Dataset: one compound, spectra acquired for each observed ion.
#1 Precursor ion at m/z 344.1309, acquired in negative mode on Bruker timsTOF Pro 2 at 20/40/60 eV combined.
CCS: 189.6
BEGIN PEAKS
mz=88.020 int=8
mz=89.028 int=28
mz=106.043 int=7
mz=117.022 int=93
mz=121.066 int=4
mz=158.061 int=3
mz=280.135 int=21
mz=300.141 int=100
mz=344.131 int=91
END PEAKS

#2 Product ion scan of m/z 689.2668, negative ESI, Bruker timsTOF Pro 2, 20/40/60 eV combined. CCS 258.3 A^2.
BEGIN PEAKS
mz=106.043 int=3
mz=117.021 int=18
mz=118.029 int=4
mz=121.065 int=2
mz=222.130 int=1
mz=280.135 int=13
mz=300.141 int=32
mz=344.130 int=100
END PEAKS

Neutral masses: 345.1382 from 344.1309 as [M-H]-, 345.1370 from 689.2668 as [2M-H]-.
FORMULA: C19H20FNO4
FRAGMENTS: from the [M-H]- precursor, 300.141 C18H19FNO2-; 121.066 C8H9O-; 117.022 C7H3NO-; 106.043 C7H6O-
SMILES: COc1ccccc1CC(C)(C)NC(=O)c1ccc(C(=O)O)cc1F
NAME: 3-fluoro-4-{[1-(2-methoxyphenyl)-2-methylpropan-2-yl]carbamoyl}benzoic acid
